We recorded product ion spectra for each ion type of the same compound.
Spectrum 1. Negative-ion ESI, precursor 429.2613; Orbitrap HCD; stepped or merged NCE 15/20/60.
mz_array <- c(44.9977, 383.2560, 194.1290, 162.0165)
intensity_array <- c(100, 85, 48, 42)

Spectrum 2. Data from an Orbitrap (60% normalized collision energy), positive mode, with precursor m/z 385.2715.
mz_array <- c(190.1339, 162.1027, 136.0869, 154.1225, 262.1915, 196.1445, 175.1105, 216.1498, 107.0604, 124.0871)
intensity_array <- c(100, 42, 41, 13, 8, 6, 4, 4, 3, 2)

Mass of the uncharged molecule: 384.2631 from 429.2613 as [M+HCOO]-, 384.2642 from 385.2715 as [M+H]+.
1. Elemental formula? C21H32N6O
2. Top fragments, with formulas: from the [M+H]+ precursor, 262.1915 C15H24N3O+; 196.1445 C10H18N3O+; 190.1339 C11H16N3+; 162.1027 C9H12N3+; 136.0869 C7H10N3+
3. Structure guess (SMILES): CCc1cc(N2CCCC(Nc3cc(COC)nc(C(C)(C)C)n3)C2)ncn1
